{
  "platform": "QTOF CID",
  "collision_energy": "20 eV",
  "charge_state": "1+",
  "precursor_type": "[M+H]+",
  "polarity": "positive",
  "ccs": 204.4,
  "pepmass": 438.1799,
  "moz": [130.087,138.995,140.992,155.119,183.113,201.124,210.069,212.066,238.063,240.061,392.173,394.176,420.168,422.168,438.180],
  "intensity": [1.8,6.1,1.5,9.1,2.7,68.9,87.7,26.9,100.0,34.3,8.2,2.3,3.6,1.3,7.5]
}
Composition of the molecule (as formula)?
C21H28ClN3O5
Propose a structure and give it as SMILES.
CC(C)C(NC(=O)c1ccccc1Cl)C(=O)NC1CCN(C(C(=O)O)C(C)C)C1=O
